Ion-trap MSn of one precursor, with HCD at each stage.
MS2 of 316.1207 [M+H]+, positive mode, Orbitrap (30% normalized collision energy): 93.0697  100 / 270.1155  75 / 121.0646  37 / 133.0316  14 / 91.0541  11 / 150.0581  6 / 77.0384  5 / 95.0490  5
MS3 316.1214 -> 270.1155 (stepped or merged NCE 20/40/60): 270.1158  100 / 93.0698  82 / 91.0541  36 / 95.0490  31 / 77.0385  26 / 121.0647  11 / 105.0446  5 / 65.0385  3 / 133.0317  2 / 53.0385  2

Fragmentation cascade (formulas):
C14H22NO5S+ -(CH2O2)-> C13H20NO3S+
FORMULA	C14H21NO5S
SMILES	O=C(O)C1(C(=O)NCC2CCS(=O)(=O)C2)CC2(CCC2)C1
NAME	2-{[(1,1-dioxo-1lambda6-thiolan-3-yl)methyl]carbamoyl}spiro[3.3]heptane-2-carboxylic acid
